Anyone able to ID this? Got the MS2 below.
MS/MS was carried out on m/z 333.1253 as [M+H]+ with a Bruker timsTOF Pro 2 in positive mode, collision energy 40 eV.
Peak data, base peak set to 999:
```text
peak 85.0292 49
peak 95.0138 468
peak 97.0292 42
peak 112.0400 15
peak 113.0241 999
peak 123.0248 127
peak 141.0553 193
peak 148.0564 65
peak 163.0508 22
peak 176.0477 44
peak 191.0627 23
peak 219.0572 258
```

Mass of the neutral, [M+H]+ basis: 333.1253 - 1.0073 = 332.1180 Da
Accurate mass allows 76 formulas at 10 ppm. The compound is C17H17FN2O4 (+2.4 ppm, 10 rings plus double bonds).
So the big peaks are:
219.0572 C11H8FN2O2+, loss of C6H10O2
148.0564 C9H7FN+, loss of C8H11NO4
85.0292 C4H5O2+, loss of C13H13FN2O2
Candidate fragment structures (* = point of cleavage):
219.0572 *C(=O)Nc1noc(-c2ccccc2F)c1C
85.0292 *OC(=O)C1(*)CC1
The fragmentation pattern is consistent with CCOC(=O)C1(C(=O)Nc2noc(-c3ccccc3F)c2C)CC1, formula C17H17FN2O4.
